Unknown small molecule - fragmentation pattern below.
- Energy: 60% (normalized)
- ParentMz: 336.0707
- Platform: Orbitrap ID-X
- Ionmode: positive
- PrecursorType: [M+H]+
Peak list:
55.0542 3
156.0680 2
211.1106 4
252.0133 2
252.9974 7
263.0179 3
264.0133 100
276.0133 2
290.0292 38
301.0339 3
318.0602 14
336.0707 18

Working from [M+H]+: M = 336.0707 - 1.0073 = 335.0634 Da.
Allowing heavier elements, C15H18BrN3O fits at +0.3 ppm (RDBE 8).
Annotated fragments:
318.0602 C15H17BrN3+, loss of water (H2O)
290.0292 C13H13BrN3+, loss of C2H6O
264.0133 C11H11BrN3+, loss of C4H8O
Bond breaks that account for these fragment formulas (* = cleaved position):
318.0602 *C1CCN(c2ccc3c(C)c(Br)c(C)nc3n2)CC1
Note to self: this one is Cc1nc2nc(N3CCC(O)CC3)ccc2c(C)c1Br, C15H18BrN3O.
